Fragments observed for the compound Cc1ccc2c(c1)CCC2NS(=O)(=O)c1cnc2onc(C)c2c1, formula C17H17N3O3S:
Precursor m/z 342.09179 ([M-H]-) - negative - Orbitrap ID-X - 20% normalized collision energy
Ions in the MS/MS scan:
s over 30%: 342.09100 [C17H16N3O3S-]. m 5 to 30%: 144.08131 [C10H10N-] 181.97855 [C6H2N2O3S-] 197.00203 [C7H5N2O3S-] 212.01285 [C7H6N3O3S-] 237.10271. w up to 5%: 63.96194 [O2S-] 142.06567 206.02742 208.04308 [C10H10NO2S-] 232.04314.
